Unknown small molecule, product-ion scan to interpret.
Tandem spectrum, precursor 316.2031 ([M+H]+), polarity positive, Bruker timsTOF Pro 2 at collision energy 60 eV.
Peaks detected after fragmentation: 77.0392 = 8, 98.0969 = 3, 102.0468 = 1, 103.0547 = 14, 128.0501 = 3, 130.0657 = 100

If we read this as [M+H]+, the neutral should be 316.2031 - 1.0073 = 315.1958 Da.
Accurate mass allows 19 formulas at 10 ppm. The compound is C18H25N3O2 (+3.6 ppm, 8 rings plus double bonds).
Peak-by-peak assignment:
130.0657 C9H8N+, loss of C9H18N2O2
77.0392 C6H5+, loss of C12H21N3O2; phenyl
Bond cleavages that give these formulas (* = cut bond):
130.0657 *Cc1cccc2[nH]ccc12
In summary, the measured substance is CCNC(=O)OCC1CCCCN1Cc1cccc2[nH]ccc12, of composition C18H25N3O2.
